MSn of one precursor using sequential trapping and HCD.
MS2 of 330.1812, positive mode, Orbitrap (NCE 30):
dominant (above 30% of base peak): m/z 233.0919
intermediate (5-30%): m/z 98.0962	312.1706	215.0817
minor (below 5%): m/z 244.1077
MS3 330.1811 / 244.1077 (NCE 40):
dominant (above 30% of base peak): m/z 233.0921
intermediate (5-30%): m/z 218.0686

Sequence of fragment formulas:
C18H24N3O3+, minus C5H10O gives C13H14N3O2+
Adduct	[M+H]+
Formula	C18H23N3O3
Smiles	COc1ccc(C)cc1-n1cnc(C(=O)N2CCCC2(C)CO)c1
